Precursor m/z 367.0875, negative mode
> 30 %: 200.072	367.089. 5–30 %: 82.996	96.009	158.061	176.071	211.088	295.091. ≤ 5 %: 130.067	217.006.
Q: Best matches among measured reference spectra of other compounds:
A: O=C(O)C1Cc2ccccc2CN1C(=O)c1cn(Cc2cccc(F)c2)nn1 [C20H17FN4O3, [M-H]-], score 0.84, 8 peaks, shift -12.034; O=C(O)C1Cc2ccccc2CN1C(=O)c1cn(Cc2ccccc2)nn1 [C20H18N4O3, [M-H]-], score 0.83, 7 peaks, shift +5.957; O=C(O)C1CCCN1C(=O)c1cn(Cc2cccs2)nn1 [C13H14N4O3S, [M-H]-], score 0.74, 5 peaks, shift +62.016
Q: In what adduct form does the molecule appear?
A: [M-H]-
Q: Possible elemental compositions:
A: C18H16N4O3S (+1.3 ppm), C19H9FN8 (+3.7 ppm), C18H19ClF2N2S (+6.0 ppm), C14H19ClF6O2 (-8.2 ppm), C15H26ClO4PS (-8.2 ppm); 141 CHNOPSFCl formulas within 10 ppm
Q: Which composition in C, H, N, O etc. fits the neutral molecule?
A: C18H16N4O3S
Q: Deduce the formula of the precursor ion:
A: C18H15N4O3S-
Q: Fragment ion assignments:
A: 176.071 C10H10NO2-, 158.061 C10H8NO-, 130.067 C9H8N-, 96.009 C4H2NO2-, 82.996 C4H3S-
Q: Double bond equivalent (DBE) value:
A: 13
Q: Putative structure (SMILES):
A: O=C(O)C1Cc2ccccc2CN1C(=O)c1cn(Cc2cccs2)nn1
Q: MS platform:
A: Bruker timsTOF Pro 2
Q: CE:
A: stepped 20/40/60 eV
Q: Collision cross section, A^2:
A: 188.0
